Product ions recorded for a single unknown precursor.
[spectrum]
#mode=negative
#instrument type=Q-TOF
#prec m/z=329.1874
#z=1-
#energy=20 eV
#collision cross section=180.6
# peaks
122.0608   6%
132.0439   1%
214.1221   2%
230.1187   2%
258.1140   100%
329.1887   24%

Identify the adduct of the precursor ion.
[M-H]-
Top-ranked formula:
C19H26N2O3
Assigned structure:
Cc1ccc(O)c(NC(=O)C2CCCCC2C(=O)N2CCCC2)c1
